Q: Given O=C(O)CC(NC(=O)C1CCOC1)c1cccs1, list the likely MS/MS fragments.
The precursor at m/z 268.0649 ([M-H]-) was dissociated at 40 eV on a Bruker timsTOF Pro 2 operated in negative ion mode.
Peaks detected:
114.056 [100%]
84.046 [58%]
109.012 [10%]
82.996 [2%]
Ion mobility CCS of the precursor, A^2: 162.7
